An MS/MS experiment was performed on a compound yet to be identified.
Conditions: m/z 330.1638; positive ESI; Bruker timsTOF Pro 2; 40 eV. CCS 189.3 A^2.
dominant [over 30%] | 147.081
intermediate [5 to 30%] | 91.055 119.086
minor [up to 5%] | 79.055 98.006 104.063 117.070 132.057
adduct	[M+H]+
neutral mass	329.1562
precursor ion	C18H24N3OS+
fragments	147.081 C10H11O+; 119.086 C9H11+; 91.055 C7H7+
diagnostic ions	91.055 = benzyl/tropylium
formula	C18H23N3OS
rdbe	9
groups	amide; tertiary amine; benzene ring; piperazine; thiazole
name	1-[4-(propan-2-yl)benzoyl]-4-[(1,3-thiazol-5-yl)methyl]piperazine
smiles	CC(C)c1ccc(C(=O)N2CCN(Cc3cncs3)CC2)cc1
